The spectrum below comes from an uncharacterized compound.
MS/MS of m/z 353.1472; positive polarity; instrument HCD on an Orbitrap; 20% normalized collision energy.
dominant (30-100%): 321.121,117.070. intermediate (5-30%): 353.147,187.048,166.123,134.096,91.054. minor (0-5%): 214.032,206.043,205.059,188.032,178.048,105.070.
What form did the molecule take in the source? [M+H]+
Predicted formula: C18H19F3N2O2
Please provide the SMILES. COCC(Cc1ccccc1)NC(=O)Cc1cccc(C(F)(F)F)n1
